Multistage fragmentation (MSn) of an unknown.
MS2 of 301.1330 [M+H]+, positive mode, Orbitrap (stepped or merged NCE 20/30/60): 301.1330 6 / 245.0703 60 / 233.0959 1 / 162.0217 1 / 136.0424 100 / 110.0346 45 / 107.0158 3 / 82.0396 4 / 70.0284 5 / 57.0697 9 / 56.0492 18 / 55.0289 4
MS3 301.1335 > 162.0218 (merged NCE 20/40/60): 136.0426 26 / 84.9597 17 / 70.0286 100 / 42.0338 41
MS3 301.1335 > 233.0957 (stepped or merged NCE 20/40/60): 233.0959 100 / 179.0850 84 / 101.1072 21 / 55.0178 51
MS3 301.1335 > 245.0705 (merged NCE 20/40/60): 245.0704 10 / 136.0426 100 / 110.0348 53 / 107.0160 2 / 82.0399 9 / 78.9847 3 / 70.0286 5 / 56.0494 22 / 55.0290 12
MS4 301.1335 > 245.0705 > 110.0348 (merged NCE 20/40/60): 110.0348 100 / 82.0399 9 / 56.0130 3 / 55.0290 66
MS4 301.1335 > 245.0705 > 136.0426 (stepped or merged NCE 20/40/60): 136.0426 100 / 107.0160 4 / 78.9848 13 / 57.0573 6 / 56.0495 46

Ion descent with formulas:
C12H21N4O3S+ -(C7H13N3)-> C5H8NO3S+
C12H21N4O3S+ -(C4H8)-> C8H13N4O3S+ -(C4H9NO2S)-> C4H4N3O+
C12H21N4O3S+ -(C4H8)-> C8H13N4O3S+ -(C4H3N3O)-> C4H10NO2S+
{"formula": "C12H20N4O3S", "smiles": "CC(C)(C)n1cc(NC(=O)N2CCS(=O)(=O)CC2)cn1"}
